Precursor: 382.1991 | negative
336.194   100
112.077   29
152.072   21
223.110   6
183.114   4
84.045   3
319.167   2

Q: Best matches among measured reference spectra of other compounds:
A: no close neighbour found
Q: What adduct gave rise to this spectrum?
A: [M+HCOO]-
Q: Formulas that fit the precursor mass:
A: C14H28FN3O5 (-1.2 ppm), C17H27N3O4 (+2.2 ppm), C15H32NO5P (-2.7 ppm), C12H28ClN7O2 (+4.7 ppm), C17H30ClF2NO (+7.4 ppm); 24 CHNOPSFCl formulas within 10 ppm
Q: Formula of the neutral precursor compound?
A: C17H27N3O4
Q: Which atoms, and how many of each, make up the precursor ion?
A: C18H28N3O6-
Q: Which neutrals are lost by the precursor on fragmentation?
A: CH2O2 (formic acid from the adduct) to 336.194
Q: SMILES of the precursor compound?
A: NC(=O)C1CCCC(C(=O)NCC2(O)CN(C(=O)C3CCC3)C2)C1
Q: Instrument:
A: Bruker timsTOF Pro 2
Q: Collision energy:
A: stepped 20/40/60 eV
Q: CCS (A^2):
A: 194.3
